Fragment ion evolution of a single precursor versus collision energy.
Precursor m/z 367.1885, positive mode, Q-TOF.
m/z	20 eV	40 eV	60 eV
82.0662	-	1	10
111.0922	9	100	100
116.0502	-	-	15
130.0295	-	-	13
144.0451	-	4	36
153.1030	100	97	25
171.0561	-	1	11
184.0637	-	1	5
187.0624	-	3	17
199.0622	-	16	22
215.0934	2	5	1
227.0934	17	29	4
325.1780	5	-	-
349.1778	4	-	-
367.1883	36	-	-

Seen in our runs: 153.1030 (C8H13N2O+) tops the low-energy scan, 111.0922 (C6H11N2+) tops the high-energy scan.
ADDUCT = [M+H]+
FRAGMENTS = 227.0934 C12H11N4O+; 199.0622 C10H7N4O+; 187.0624 C9H7N4O+; 153.1030 C8H13N2O+; 111.0922 C6H11N2+; 82.0662 C5H8N+
FORMULA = C19H22N6O2
NAME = 9-({4-ethyl-5-oxo-4H,5H-[1,2,4]triazolo[4,3-a]quinazolin-1-yl}methyl)-3,9-diazabicyclo[4.2.1]nonan-4-one
SMILES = n1nc(CN2C3CCC2CC(=O)NC3)n2c3ccccc3c(=O)n(CC)c12
